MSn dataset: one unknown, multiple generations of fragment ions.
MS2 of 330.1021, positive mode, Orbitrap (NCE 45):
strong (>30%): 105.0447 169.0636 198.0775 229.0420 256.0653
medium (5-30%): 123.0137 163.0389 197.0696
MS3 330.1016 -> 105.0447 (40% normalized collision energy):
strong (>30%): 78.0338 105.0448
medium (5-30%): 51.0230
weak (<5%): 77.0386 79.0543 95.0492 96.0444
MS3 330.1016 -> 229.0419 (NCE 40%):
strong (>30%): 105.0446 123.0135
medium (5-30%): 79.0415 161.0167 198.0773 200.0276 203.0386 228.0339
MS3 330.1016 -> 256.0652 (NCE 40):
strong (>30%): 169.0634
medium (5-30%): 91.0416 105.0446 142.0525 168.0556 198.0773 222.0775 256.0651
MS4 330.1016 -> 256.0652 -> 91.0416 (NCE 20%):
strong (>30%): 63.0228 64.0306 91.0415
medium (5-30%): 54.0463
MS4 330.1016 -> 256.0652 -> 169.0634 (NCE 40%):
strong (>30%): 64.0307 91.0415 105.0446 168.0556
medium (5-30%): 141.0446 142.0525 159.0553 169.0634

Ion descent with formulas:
C15H16N5O2S+ -(C3H6O2)-> C12H10N5S+
PRECURSOR_TYPE: [M+H]+
Based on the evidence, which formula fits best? C15H15N5O2S
Elucidated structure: c12ccc(SC(C)C(=O)OCC)nn1c(-c1cccnc1)nn2
